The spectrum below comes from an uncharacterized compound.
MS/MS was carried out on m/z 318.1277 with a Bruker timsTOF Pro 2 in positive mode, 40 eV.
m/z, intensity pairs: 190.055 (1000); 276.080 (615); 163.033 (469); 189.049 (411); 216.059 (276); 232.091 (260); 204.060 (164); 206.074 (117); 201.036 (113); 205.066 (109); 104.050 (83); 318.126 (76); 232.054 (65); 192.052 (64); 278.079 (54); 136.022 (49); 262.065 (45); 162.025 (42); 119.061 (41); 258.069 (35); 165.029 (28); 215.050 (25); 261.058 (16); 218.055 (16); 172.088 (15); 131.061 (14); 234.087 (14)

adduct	[M+H]+
formula	C16H19N3O2S
smiles	C=CCOC(C)C(=O)NC(C)c1nc(-c2ccncc2)cs1
name	2-(prop-2-en-1-yloxy)-N-{1-[4-(pyridin-4-yl)-1,3-thiazol-2-yl]ethyl}propanamide
